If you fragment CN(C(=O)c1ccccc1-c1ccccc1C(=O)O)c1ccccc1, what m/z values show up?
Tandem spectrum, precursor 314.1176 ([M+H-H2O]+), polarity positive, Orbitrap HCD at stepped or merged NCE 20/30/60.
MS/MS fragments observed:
# Strong, > 30 %
106.0653 [C7H8N+], 134.0602 [C8H8NO+]
# Medium, 5–30 %
79.0543 [C6H7+], 95.0494 [C6H7O+]
# Weak, ≤ 5 %
190.0667
